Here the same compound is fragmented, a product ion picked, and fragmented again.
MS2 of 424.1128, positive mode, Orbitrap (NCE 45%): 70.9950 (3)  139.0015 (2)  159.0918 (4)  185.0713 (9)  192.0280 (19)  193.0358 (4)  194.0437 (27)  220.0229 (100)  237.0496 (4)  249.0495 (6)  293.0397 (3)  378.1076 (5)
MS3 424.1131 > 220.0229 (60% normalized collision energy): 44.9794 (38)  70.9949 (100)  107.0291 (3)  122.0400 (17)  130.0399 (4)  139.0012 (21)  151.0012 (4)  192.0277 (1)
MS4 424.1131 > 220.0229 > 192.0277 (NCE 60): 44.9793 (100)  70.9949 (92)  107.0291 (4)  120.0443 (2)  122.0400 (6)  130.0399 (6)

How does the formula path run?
C22H19FN3O3S+ -(C11H12N2O2)-> C11H7FNOS+ -(CO)-> C10H7FNS+
Which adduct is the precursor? [M+H]+
Provide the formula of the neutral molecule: C22H18FN3O3S
What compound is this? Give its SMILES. c12ccccc1[nH]cc2CC(NC(=O)c1sc(-c2ccccc2F)nc1C)C(=O)O
